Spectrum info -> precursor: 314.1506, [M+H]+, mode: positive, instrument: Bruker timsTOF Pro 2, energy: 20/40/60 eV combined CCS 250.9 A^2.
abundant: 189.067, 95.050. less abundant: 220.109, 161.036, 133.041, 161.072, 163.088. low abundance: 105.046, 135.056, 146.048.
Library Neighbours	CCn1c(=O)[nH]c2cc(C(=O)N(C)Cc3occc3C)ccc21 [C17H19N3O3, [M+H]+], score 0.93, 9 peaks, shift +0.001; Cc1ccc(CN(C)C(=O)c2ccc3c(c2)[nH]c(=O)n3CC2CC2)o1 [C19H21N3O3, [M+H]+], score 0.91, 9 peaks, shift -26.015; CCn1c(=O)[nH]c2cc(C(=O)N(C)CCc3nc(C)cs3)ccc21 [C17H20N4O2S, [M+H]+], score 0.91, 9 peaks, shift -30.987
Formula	C17H19N3O3
Smiles	CCn1c(=O)[nH]c2cc(C(=O)N(C)Cc3ccc(C)o3)ccc21
Name	1-ethyl-N-methyl-N-[(5-methylfuran-2-yl)methyl]-2-oxo-2,3-dihydro-1H-1,3-benzodiazole-5-carboxamide
